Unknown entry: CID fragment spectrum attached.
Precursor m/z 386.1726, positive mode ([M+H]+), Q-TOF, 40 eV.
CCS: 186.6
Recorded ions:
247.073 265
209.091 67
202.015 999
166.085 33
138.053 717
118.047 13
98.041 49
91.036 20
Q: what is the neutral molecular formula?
C15H26F3N3O3S
Substructures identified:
sulfonamide, urea, pyrrolidine, trifluoromethyl
Any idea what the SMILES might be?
C(=O)(NCC1CC(C)(C)C1)N1CC(C(F)(F)F)C(S(=O)(=O)N(C)C)C1
